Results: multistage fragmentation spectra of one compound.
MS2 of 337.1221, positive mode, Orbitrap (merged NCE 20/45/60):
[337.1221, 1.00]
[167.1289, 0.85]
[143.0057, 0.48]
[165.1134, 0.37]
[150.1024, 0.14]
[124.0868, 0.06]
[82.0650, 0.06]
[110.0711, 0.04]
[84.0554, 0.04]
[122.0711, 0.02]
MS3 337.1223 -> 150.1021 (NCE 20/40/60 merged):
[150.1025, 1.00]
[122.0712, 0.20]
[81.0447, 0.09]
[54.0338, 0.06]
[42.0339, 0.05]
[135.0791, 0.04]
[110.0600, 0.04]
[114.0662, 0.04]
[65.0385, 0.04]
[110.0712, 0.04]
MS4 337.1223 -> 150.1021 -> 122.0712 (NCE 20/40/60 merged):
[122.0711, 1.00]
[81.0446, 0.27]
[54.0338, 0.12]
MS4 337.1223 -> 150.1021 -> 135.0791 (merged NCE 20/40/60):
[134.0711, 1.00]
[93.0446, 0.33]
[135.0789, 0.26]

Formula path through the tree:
C16H19ClFN4O+ -(C8H7ClFNO)-> C8H12N3+ -(C2H4)-> C6H8N3+
C16H19ClFN4O+ -(C8H7ClFNO)-> C8H12N3+ -(CH3)-> C7H9N3+
1. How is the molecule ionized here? [M+H]+
2. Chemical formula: C16H18ClFN4O
3. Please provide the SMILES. Cc1nc(C2CCN(C(=O)Cc3c(F)cccc3Cl)CC2)n[nH]1
4. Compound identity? 2-(2-CHLORO-6-FLUOROPHENYL)-1-[4-(5-METHYL-4H-1,2,4-TRIAZOL-3-YL)PIPERIDIN-1-YL]ETHAN-1-ONE
